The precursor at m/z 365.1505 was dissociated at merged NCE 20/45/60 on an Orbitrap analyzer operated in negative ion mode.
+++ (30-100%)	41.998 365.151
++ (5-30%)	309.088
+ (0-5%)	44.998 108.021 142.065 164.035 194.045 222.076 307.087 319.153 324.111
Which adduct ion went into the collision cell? [M-H]-. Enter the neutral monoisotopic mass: 366.1580. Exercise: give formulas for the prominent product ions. 324.111 C18H16N2O4-, 309.088 C17H13N2O4-, 194.045 C9H8NO4-, 41.998 CNO-. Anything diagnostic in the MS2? 41.998 = cyanate. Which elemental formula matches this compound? C21H22N2O4. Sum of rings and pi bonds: 12. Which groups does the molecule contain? amide, methoxy, benzene ring, indole. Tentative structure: COc1cc2c(cc1C(=O)NCCc1c[nH]c3ccccc13)OCCCO2.
